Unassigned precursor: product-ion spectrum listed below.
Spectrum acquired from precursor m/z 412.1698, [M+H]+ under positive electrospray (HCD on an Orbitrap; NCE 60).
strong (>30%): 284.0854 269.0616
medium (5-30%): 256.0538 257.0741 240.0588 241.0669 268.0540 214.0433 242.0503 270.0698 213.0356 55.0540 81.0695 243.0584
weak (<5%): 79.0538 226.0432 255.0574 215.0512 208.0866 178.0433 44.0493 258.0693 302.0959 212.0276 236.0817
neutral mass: 411.1617
precursor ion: C22H26N3O3S+
fragments: 284.0854 C15H14N3OS+, 268.0540 C14H10N3OS+, 257.0741 C14H13N2OS+, 256.0538 C13H10N3OS+, 240.0588 C13H10N3S+
formula: C22H25N3O3S
rdbe: 12
groups: methoxy; aniline nitrogen; benzene ring; thiophene; pyrimidine
smiles: COc1ccc(-c2csc3ncnc(N4CCOCC5(CCOCC5)C4)c23)cc1
